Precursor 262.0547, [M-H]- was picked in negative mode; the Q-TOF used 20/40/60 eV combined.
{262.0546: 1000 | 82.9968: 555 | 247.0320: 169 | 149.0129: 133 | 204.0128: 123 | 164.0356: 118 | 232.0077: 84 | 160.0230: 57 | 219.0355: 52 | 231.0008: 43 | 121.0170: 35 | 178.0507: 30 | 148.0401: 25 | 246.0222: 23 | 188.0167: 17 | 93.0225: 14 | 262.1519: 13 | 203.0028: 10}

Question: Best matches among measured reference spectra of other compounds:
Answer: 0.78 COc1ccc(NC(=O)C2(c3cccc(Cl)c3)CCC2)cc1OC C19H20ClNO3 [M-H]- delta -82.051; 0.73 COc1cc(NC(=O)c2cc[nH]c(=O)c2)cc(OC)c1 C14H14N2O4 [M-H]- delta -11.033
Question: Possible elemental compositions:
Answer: C13H13NO3S (+1.4 ppm), C8H14ClN5OS (+4.6 ppm), C9H12F2N3O2P (-5.9 ppm), C7H16Cl2FN3O2 (+6.1 ppm), C9H13NO8 (-8.1 ppm); 25 CHNOPSFCl formulas within 10 ppm
Question: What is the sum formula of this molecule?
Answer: C13H13NO3S
Question: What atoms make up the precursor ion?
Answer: C13H12NO3S-
Question: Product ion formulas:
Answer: 247.0320 C12H9NO3S-, 232.0077 C11H6NO3S-, 231.0008 C11H5NO3S-, 219.0355 C11H9NO2S-, 204.0128 C10H6NO2S-, 164.0356 C8H6NO3-, 82.9968 C4H3S-
Question: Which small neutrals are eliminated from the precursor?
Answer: CH3 (a methyl radical) to 247.0320
Question: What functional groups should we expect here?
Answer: amide; methoxy; benzene ring; thiophene
Question: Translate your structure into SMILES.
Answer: COc1cc(NC(=O)c2ccsc2)cc(OC)c1
